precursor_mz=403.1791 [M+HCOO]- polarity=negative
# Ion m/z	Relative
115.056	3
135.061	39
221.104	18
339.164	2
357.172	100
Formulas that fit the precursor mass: C19H23FN4O2 (+1.1 ppm), C9H27ClN10OS (+8.5 ppm), C15H19FN10 (+8.6 ppm); 60 CHNOPSFCl formulas within 10 ppm. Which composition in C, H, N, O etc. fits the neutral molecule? C19H23FN4O2. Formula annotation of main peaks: 357.172 C19H22FN4O2-, 221.104 C10H13N4O2-, 135.061 C9H8F-. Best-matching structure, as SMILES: Cn1cnnc1C1CC(O)C(CNC(=O)C2(c3cccc(F)c3)CC2)C1. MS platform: Bruker timsTOF Pro 2. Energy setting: 40 eV. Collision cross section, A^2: 192.4.
